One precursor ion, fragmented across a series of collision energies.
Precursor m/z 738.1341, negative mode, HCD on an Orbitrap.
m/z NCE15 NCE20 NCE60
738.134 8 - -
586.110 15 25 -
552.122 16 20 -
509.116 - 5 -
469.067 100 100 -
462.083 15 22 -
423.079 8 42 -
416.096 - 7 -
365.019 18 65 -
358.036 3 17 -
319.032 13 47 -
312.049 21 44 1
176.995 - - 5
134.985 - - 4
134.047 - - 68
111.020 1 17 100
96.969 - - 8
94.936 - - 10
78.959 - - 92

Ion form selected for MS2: [M+Cl]-. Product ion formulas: 134.047 C5H4N5-, 111.020 C4H3N2O2-, 78.959 O3P-. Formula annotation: C25H34N7O13PS. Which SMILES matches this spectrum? COC1C(OP(=O)(OCC2OC(n3cnc4c(N)ncnc43)CC2O)SCOC(=O)OC(C)C)C(CO)OC1n1ccc(=O)[nH]c1=O. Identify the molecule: Inarigivir soproxil.
